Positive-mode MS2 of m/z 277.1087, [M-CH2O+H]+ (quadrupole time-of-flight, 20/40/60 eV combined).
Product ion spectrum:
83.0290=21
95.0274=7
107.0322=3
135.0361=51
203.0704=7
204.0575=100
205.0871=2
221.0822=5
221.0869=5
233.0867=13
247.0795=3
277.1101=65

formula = C14H15FN4O3
smiles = Cc1nc(C(=O)NCC2COCO2)nn1-c1ccc(F)cc1
